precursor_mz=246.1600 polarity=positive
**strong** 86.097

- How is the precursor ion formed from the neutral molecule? [M+H]+
- Formulas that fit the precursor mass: C14H19N3O (-0.4 ppm), C9H19F4N3 (+4.9 ppm)
- Write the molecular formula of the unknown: C14H19N3O
- Ring/double-bond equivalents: 7
- Which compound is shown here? Oxolamine
- Resolved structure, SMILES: CCN(CC)CCc1nc(-c2ccccc2)no1
- Instrument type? Orbitrap ID-X
- CE: NCE 20
